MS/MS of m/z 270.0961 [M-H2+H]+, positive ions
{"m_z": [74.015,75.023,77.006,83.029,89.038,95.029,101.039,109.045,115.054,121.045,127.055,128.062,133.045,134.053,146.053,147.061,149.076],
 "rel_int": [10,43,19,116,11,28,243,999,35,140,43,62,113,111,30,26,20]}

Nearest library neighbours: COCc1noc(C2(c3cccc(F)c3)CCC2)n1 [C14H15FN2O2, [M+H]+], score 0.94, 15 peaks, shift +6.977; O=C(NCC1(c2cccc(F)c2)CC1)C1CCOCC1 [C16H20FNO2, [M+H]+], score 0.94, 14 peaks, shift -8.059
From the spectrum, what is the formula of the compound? C13H18FNO2S
What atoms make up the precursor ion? C13H17FNO2S+
Which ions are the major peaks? 109.045 C7H6F+, 75.023 C6H3+
Elucidated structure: Cc1cc(S(=O)(=O)NC2CCCCC2)ccc1F
MS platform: Bruker timsTOF Pro 2
Collision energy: 60 eV
Collision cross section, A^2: 158.4
